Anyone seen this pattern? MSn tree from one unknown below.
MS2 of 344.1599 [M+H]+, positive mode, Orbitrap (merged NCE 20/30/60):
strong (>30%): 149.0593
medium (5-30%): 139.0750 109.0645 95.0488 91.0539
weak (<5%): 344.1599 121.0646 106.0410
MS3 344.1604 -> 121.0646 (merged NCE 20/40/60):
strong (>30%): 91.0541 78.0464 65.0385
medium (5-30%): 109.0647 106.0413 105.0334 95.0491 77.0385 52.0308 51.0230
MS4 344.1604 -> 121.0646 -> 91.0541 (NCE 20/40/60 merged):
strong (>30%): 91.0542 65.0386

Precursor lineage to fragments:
C18H22N3O4+ -(C10H13N3O3)-> C8H9O+ -(CH2O)-> C7H7+
{"formula": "C18H21N3O4", "smiles": "O=C(c1ncoc1C)N1CCN(C(=O)c2ccc(C)c(OC)c2)CC1"}
